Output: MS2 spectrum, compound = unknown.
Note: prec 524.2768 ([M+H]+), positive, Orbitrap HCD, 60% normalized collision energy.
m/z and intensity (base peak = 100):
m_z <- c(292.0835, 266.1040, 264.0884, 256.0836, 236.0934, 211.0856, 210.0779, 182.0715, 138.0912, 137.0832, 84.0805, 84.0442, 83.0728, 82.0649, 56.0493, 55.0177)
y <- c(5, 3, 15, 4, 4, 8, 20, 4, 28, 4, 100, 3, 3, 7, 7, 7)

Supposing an [M+H]+ ion, M works out to 524.2768 - 1.0073 = 523.2695 Da.
Note: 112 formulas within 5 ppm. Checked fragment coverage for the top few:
C30H33N7O2 -0.1 ppm, 100%
C26H38FN3O7 +0.3 ppm, 100%
C30H41N3OS2 +0.8 ppm, 100%
Tied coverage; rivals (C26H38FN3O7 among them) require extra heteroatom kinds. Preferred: C30H33N7O2, -0.1 ppm, RDBE 18.
Working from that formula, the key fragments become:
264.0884 C14H10N5O+, loss of C16H24N2O
210.0779 C11H8N5+, loss of C19H26N2O2
138.0912 C8H12NO+, loss of C22H22N6O
84.0805 C5H10N+, loss of C25H24N6O2; tetrahydropyridinium (piperidine type)
82.0649 C5H8N+, loss of C25H26N6O2
Final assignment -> Discontinued See A191400, C30H33N7O2, C=CC(=O)N1CCCC(n2nc(-c3cccc(C(=O)Nc4ccc(C(C)C)c(C)c4)c3)c3c(N)ncnc32)C1
